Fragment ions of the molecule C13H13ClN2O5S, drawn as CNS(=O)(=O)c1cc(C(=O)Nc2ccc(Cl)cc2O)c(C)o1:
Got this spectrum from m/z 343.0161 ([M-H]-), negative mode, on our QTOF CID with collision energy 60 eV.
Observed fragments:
```text
(116.0129,100)
(142.0051,51)
(151.9946,20)
```
